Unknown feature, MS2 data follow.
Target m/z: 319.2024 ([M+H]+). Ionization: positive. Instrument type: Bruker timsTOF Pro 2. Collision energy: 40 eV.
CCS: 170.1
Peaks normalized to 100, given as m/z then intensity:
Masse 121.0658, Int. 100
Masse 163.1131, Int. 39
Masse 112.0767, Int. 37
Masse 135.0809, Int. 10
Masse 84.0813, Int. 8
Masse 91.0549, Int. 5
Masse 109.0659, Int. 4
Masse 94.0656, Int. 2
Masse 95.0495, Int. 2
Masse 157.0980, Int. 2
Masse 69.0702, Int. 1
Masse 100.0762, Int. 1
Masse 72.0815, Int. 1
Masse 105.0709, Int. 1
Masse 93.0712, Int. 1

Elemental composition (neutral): C18H26N2O3. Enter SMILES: COc1ccc(C(C)(C)CNC(=O)C2CCCCC(=O)N2)cc1. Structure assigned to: N-[2-(4-methoxyphenyl)-2-methylpropyl]-7-oxoazepane-2-carboxamide.
